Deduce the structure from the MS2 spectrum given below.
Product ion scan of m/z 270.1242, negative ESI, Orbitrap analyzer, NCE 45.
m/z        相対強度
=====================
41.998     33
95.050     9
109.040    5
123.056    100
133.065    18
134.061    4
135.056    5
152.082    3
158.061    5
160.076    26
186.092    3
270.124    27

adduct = [M-H]-
formula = C15H17N3O2
smiles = c1(O)cc(C2CCN(C(=O)c3ccc(C)cc3)C2)n[nH]1
